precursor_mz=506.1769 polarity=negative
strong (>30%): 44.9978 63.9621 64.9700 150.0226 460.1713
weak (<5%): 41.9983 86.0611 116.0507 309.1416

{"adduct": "[M+HCOO]-", "formula": "C23H28FN3O4S", "fragments": "460.1713 C23H27FN3O4S-; 150.0226 C4H8NO3S-; 64.9700 HO2S-; 63.9621 O2S-", "diagnostic_ions": "41.9983 = cyanate", "smiles": "O=C(NCc1ccccc1CS(=O)(=O)N1CCOCC1)N1CCCC1c1ccc(F)cc1", "instrument": "Orbitrap ID-X", "collision_energy": "NCE 15/20/60 merged"}
